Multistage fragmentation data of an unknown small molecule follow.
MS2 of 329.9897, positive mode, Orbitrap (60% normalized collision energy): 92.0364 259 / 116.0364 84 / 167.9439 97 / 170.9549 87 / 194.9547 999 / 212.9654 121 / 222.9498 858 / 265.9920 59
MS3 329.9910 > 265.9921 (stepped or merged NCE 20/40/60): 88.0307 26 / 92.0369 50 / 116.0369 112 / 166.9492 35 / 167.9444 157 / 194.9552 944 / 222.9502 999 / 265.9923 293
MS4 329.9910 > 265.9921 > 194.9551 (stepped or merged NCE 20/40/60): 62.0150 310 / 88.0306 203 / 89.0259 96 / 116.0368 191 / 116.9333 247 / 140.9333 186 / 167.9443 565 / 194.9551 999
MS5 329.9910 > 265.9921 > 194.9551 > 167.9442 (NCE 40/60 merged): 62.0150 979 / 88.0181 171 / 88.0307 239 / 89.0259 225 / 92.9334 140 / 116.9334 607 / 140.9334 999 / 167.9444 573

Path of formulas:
C11H13BrN3O2S+ -(CH4OS)-> C10H9BrN3O+ -(C3H5NO)-> C7H4BrN2+ -(CHN)-> C6H3BrN+
Q: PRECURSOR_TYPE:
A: [M+H]+
Q: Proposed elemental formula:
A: C11H12BrN3O2S
Q: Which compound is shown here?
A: 3-bromo-N-(2-methanesulfinylethyl)pyrazolo[1,5-a]pyridine-6-carboxamide
Q: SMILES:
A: C[S+]([O-])CCNC(=O)c1ccc2c(Br)cnn2c1
